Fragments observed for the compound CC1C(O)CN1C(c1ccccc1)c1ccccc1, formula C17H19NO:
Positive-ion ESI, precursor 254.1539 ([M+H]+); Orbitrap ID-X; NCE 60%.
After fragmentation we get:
"Ion m/z","I","assignment"
"91.054","3","C7H7+"
"117.057","3","C8H7N+"
"130.065","14","C9H8N+"
"141.069","2","C11H9+"
"152.062","66",""
"158.096","3","C11H12N+"
"165.070","63","C13H9+"
"166.077","22","C13H10+"
"167.085","100","C13H11+"
"169.065","3",""
"179.085","2","C14H11+"
